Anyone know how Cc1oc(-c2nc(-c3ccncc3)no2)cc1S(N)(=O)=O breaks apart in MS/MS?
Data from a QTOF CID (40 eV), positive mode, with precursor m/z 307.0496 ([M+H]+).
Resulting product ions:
-----
    (79.0417,21) <C5H5N+>
    (105.0451,130) <C6H5N2+>
    (121.0400,999) <C6H5N2O+>
    (188.0016,27)
    (227.0701,70) <C12H9N3O2+>
    (242.0564,34)
    (307.0507,137) <C12H11N4O4S+>
-----
CCS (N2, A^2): 178.4
